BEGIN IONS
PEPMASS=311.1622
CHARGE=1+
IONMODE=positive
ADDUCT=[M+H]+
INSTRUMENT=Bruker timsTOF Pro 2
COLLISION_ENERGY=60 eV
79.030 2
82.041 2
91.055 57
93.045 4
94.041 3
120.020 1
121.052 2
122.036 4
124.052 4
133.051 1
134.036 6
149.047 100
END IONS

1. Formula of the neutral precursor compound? C16H18N6O
2. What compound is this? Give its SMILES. Cn1ncc(C(=O)NCCCc2ccccc2)c1-n1cnnc1
